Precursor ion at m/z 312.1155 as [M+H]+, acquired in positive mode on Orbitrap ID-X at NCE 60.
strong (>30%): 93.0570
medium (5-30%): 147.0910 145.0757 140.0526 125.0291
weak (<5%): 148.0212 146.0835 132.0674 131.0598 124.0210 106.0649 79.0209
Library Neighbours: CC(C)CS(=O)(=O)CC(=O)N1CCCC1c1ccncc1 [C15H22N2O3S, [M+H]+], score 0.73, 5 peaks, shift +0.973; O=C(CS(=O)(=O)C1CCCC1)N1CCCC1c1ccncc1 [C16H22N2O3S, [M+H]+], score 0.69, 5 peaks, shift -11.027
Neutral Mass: 311.1092
Formula: C17H17N3OS
Smiles: CSc1ccccc1NC(=O)Nc1cn(C)c2ccccc12
